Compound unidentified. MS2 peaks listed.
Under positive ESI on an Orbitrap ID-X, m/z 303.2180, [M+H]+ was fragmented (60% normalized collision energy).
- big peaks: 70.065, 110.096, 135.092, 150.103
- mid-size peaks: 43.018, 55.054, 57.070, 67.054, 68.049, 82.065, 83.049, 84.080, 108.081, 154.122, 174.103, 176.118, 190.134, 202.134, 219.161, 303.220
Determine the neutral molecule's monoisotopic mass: 302.2107
Which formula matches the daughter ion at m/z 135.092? C8H11N2+
Which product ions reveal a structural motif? 70.065 = pyrrolinium (proline/pyrrolidine immonium), 57.070 = butyl cation
Which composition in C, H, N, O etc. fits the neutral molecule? C17H26N4O
Substructures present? tertiary amine; aniline nitrogen; pyrrolidine; pyrimidine
Top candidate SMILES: O1CCC(N2CCC(Nc3cc(C)nc(C4CC4)n3)C2)CC1
